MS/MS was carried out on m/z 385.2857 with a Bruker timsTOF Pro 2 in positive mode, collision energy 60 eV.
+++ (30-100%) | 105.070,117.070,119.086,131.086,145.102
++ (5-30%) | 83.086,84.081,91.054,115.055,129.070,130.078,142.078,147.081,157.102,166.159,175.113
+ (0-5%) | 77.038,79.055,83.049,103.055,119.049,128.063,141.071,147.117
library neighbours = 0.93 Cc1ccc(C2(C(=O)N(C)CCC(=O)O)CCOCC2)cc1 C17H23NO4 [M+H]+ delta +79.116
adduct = [M+H]+
candidate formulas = C16H38ClFN6O (+1.2 ppm), C24H36N2O2 (+1.9 ppm), C23H41ClO2 (-2.8 ppm), C21H37F5 (-8.1 ppm); 23 CHNOPSFCl formulas within 10 ppm
formula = C24H36N2O2
diagnostic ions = 84.081 = tetrahydropyridinium (piperidine type)
name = N-(1-cyclohexylpiperidin-4-yl)-4-(4-methylphenyl)oxane-4-carboxamide
smiles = Cc1ccc(C2(C(=O)NC3CCN(C4CCCCC4)CC3)CCOCC2)cc1
